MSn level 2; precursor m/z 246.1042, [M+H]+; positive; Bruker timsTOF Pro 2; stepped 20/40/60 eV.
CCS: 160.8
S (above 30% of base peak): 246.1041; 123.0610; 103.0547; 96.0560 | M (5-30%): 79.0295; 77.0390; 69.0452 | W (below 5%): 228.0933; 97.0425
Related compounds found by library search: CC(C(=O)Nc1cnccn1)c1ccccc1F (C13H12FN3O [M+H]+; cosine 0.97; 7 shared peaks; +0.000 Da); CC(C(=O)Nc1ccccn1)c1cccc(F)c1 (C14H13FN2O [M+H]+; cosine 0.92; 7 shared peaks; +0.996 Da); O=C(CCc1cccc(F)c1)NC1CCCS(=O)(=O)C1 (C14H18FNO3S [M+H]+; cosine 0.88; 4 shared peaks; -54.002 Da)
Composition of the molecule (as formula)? C13H12FN3O
Which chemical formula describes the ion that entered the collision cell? C13H13FN3O+
Give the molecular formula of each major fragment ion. 123.0610 C8H8F+, 103.0547 C8H7+, 96.0560 C4H6N3+, 79.0295 C4H3N2+, 77.0390 C6H5+
Unsaturation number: 9
Substructure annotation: amide; benzene ring; aryl fluoride
Proposed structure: CC(C(=O)Nc1cnccn1)c1cccc(F)c1
